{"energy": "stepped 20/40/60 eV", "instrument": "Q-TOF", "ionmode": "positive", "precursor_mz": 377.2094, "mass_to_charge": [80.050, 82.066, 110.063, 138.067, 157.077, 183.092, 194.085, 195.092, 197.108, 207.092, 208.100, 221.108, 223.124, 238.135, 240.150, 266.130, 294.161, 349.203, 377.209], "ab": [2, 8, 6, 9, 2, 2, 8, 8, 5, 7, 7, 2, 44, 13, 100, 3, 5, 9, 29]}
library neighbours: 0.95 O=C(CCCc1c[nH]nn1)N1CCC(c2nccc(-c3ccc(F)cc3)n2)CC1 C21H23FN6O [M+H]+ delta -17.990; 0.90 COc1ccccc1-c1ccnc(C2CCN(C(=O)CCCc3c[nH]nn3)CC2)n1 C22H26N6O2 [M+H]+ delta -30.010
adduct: [M+H]+
candidate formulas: C10H27ClF2N10O (-1.2 ppm), C21H24N6O (+2.6 ppm), C17H32N2O5S (-2.8 ppm), C17H29FN2O6 (+3.1 ppm), C15H29ClN6O3 (+8.4 ppm); 57 CHNOPSFCl formulas within 10 ppm
formula: C21H24N6O
fragments: 240.150 C15H18N3+; 238.135 C15H16N3+; 223.124 C15H15N2+; 195.092 C13H11N2+; 138.067 C6H8N3O+
smiles: O=C(CCCc1c[nH]nn1)N1CCC(c2nccc(-c3ccccc3)n2)CC1
